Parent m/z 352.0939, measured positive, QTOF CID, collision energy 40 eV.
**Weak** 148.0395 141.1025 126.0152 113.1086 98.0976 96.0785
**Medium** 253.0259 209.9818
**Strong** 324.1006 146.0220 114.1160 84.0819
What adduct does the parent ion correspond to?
[M+H]+
Computed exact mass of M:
351.0864
Give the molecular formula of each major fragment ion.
324.1006 C12H17F3N3O2S+; 253.0259 C8H8F3N2O2S+; 146.0220 C6H3F3N+; 114.1160 C6H14N2+; 84.0819 C5H10N+
Composition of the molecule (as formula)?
C13H16F3N3O3S
Groups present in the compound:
lactam, sulfonamide, pyridine, piperazine, trifluoromethyl
SMILES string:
CC(C)C1C(=O)NCCN1S(=O)(=O)c1ccc(C(F)(F)F)nc1
